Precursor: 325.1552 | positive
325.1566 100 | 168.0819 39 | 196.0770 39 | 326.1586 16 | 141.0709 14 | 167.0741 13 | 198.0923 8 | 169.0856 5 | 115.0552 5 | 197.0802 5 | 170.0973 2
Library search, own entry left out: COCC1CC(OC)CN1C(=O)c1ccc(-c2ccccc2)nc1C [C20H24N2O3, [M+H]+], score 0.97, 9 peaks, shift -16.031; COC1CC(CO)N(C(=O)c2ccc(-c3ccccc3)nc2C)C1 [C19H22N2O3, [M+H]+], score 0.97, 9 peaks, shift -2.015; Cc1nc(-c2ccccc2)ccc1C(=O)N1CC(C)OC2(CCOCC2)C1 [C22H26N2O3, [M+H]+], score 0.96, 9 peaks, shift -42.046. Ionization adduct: [M+H]+. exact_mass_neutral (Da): 324.1474. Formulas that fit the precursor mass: C19H20N2O3 (+1.6 ppm), C14H26F2N2S2 (-8.1 ppm), C12H25N2O6P (+8.9 ppm); 42 CHNOPSFCl formulas within 10 ppm. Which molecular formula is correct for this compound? C19H20N2O3. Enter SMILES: Cc1nc(-c2ccccc2)ccc1C(=O)N1CCCC(C(=O)O)C1. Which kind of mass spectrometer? Bruker timsTOF Pro 2. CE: 20/40/60 eV combined. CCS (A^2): 178.9.
